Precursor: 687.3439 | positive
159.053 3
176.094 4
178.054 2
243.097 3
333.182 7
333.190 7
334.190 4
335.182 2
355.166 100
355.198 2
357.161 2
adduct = [2M+Na]+
neutral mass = 332.1770
formula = C15H28N2O4S
fragments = 355.166 C15H28N2NaO4S+
rdbe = 3
groups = amide, methoxy, sulfonamide, piperidine, pyrrolidine
smiles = CCCC1CCCCN1C(=O)C1CC(OC)CN1S(C)(=O)=O
instrument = Bruker timsTOF Pro 2
collision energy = 60 eV
ccs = 256.8
